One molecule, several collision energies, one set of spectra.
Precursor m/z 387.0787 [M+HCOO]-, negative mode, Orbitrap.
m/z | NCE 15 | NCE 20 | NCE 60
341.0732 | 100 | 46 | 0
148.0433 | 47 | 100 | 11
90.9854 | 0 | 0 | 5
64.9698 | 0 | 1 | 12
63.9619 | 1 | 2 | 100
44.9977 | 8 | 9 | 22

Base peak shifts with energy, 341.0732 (C15H18ClN2O3S-) first, then 63.9619 (O2S-) at the top of the ramp.
Formula: C15H19ClN2O3S
Smiles: O=C(NC1CCc2c(Cl)cccc21)N1CCCS(=O)(=O)CC1
